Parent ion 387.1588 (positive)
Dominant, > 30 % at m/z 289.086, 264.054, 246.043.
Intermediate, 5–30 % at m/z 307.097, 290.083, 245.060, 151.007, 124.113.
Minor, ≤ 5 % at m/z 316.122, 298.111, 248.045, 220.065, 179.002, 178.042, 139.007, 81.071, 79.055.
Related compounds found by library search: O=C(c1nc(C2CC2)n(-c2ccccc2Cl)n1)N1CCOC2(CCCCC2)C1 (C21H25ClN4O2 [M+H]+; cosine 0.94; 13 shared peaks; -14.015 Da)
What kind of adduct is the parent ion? [M+H]+
From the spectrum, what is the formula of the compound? C20H23ClN4O2
What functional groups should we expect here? amide, benzene ring, morpholine, aryl chloride
Deduced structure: C1CCCC12CN(C(=O)c1nc(C3CC3)n(-c3ccccc3Cl)n1)CCO2
MS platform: Bruker timsTOF Pro 2
Collision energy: 40 eV
Collision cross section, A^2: 190.8
